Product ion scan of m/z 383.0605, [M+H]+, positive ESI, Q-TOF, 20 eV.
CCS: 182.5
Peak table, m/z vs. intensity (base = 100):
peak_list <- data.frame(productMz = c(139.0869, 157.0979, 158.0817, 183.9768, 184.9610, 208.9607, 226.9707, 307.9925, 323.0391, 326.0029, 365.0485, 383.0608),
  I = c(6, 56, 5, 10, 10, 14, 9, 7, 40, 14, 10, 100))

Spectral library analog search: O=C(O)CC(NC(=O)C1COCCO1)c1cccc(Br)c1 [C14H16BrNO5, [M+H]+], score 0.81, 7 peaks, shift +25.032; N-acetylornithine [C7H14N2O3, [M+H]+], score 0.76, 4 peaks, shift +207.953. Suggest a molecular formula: C16H19BrN2O4. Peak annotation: 323.0391 C14H16BrN2O2+, 208.9607 C9H6BrO+, 157.0979 C7H13N2O2+. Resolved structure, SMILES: CCN1CC(C(=O)NC(CC(=O)O)c2cccc(Br)c2)CC1=O.
